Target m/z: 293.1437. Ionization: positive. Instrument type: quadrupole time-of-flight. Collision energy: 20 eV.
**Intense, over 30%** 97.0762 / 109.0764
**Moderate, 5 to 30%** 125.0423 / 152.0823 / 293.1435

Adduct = [M+H]+
Formula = C14H20N4OS
Smiles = Cc1cc(CNC(=O)NCc2cnn(C)c2C)c(C)s1
